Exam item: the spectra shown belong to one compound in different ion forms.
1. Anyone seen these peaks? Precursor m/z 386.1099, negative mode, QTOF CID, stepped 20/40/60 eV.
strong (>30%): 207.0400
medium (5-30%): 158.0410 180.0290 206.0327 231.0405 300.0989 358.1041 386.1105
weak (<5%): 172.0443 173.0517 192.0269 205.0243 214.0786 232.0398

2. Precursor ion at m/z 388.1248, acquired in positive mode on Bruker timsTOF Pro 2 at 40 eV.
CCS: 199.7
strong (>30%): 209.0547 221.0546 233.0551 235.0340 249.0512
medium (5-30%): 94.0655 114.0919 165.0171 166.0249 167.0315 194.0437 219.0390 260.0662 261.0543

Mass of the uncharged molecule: 387.1172 from 386.1099 as [M-H]-; 387.1175 from 388.1248 as [M+H]+.
Question: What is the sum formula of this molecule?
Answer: C18H18FN5O2S
Question: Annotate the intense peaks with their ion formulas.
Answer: from the [M-H]- precursor, 207.0400 C10H8FN2S-, 206.0327 C10H7FN2S-, 180.0290 C9H7FNS-
Question: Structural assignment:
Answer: n1(CC2(C)COC2)cc(C(=O)Nc2nc(-c3ccc(F)cc3)c(C)s2)nn1
